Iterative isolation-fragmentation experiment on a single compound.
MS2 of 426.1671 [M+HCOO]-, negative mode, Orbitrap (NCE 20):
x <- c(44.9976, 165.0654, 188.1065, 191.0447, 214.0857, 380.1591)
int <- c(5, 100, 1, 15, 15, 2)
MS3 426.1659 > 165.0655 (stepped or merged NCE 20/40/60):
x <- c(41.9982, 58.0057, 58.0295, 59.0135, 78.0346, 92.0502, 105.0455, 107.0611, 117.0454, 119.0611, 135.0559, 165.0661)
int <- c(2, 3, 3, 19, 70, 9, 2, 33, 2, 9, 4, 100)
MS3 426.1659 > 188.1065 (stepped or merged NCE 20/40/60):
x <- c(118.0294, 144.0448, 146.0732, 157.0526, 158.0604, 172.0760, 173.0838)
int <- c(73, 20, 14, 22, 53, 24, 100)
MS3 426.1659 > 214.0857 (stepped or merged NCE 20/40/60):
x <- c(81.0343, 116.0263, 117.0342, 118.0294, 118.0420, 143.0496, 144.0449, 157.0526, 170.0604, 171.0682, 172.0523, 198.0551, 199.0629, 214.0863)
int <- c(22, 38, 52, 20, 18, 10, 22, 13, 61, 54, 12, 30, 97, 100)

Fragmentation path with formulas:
C22H24N3O6- -(C9H12N2O4)-> C13H12NO2-
Formula	C21H23N3O4
Smiles	COc1ccc(C2C(C(=O)NCc3ccncc3)OCC(=O)N2C2CC2)cc1
